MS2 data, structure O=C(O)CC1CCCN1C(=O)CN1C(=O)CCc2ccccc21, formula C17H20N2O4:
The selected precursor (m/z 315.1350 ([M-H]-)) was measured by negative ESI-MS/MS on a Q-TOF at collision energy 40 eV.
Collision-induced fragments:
(130.067, 1.00)
(160.076, 0.73)
(186.054, 0.53)
(158.062, 0.43)
(128.072, 0.42)
(146.057, 0.24)
(146.061, 0.18)
(115.056, 0.10)
(131.051, 0.06)
